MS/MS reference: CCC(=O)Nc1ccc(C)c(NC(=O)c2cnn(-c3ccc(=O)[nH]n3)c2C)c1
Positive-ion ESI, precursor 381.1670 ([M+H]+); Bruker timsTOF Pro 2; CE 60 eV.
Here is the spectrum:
strong (>30%): 146.048 148.052 203.057
medium (5-30%): 106.067 108.056 109.041 122.036 136.051 175.063 177.078
weak (<5%): 80.014 105.046 106.041 118.054 120.057 131.061 145.040 162.031
Ion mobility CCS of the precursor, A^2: 207.7
